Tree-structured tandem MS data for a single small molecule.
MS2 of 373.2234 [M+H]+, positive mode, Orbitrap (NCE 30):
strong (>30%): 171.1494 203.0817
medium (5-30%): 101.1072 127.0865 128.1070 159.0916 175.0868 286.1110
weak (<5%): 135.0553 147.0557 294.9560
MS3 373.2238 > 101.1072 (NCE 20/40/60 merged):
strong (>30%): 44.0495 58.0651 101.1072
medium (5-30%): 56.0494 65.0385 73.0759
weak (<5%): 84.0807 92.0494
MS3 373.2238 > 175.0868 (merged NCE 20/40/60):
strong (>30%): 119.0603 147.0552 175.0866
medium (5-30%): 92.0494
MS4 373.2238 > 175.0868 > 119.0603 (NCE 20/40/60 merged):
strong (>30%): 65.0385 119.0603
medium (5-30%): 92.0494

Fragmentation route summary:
C20H29N4O3+ -(C15H16N2O3)-> C5H13N2+
C20H29N4O3+ -(C10H18N2O2)-> C10H11N2O+ -(C3H4O)-> C7H7N2+
- So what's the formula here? C20H28N4O3
- Inferred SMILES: CC(C)C(=O)N1CCCN(C(=O)Nc2ccccc2N2CCCC2=O)CC1
